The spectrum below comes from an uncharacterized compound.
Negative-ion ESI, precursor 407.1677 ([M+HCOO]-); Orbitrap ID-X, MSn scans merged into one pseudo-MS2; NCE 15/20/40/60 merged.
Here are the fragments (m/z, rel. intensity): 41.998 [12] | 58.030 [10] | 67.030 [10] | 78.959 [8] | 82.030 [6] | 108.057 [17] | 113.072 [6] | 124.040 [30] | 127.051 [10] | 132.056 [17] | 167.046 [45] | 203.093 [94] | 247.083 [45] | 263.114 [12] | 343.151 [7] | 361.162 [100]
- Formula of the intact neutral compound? C16H22N6O4
- Canonical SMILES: NC(=O)C1CCCN1C(=O)C(Cc1cnc[nH]1)NC(=O)C1CCC(=O)N1
- Molecule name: protirelin
